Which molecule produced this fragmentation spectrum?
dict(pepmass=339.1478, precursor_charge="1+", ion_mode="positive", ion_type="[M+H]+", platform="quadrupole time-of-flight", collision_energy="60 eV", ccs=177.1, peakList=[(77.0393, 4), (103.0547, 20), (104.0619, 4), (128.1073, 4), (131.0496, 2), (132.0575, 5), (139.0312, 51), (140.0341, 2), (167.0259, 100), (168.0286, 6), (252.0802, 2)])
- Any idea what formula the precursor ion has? C17H24ClN2O3+
- Peak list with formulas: 167.0259 C9H8ClO+, 139.0312 C8H8Cl+, 128.1073 C7H14NO+, 103.0547 C8H7+, 77.0393 C6H5+
- What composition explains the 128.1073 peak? C7H14NO+
- What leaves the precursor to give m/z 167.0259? C8H16N2O2
- Give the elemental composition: C17H23ClN2O3
- Translate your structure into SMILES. CC(CN1CCOCC1)NC(=O)Cc1cc(Cl)cc2c1OCC2
